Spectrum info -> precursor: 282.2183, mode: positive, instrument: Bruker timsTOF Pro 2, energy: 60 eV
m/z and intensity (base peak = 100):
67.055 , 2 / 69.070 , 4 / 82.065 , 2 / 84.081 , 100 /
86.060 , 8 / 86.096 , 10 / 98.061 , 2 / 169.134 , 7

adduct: [M+H]+
precursor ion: C15H28N3O2+
diagnostic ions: 86.096 = leucine/isoleucine immonium; 84.081 = tetrahydropyridinium (piperidine type)
formula: C15H27N3O2
rdbe: 4
smiles: CCC(C)C(N)C(=O)N1CCCC(N2CCCC2=O)C1
